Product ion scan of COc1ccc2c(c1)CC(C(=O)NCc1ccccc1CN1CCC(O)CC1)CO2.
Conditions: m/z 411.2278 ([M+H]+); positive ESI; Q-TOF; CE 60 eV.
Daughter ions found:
"m/z","RelativeIntensity","label"
"77.0387","87","C6H5+"
"79.0542","66","C6H7+"
"91.0544","120","C7H7+"
"93.0703","200","C7H9+"
"103.0545","122","C8H7+"
"105.0703","399","C8H9+"
"107.0497","55","C7H7O+"
"118.0656","82","C8H8N+"
"120.0813","1000","C8H10N+"
"135.0811","415","C9H11O+"
"148.0523","45","C9H8O2+"
"163.0760","335","C10H11O2+"
CCS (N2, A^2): 194.7
